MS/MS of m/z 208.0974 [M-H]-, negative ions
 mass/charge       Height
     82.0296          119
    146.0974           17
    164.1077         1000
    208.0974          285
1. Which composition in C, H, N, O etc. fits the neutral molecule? C11H15NO3
2. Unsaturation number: 5
3. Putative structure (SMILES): Cc1onc(C2CCCCC2)c1C(=O)O
4. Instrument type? Orbitrap ID-X
5. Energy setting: NCE 20
